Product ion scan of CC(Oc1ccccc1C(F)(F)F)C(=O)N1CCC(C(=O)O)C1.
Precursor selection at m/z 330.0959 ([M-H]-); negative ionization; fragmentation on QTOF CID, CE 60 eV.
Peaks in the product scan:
93.015 2
121.009 7 C7H2FO-
141.016 7 C7H3F2O-
161.023 100 C7H4F3O-
